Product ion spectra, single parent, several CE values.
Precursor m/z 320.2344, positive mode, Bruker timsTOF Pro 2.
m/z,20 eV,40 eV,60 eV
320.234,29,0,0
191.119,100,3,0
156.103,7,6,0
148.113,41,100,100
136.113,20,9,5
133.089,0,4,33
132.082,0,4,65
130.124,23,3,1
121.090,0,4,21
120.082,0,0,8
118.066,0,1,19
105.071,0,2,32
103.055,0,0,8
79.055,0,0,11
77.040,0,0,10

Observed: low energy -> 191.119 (C11H15N2O+) base peak; high energy -> 148.113 (C10H14N+) base peak.
- Which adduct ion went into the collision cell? [M+H]+
- So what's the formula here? C18H29N3O2
- Suggested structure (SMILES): C1CN(C(=O)NCc2ccc(C)cc2N(C)C)CCC1(C)CO
